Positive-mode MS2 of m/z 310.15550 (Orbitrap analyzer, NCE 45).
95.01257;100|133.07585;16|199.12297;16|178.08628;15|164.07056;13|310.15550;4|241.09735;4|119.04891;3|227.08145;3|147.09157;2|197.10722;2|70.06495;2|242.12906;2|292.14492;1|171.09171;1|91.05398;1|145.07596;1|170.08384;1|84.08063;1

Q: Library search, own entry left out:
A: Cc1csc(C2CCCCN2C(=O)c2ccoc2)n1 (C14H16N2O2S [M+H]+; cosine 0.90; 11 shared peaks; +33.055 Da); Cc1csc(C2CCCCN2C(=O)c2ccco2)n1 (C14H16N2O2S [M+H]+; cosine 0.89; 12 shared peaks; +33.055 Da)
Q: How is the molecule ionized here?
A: [M+H]+
Q: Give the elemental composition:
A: C18H19N3O2
Q: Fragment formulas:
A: 199.12297 C13H15N2+, 133.07585 C8H9N2+, 95.01257 C5H3O2+
Q: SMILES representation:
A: Cn1c(C2CCCCN2C(=O)c2ccco2)nc2ccccc21
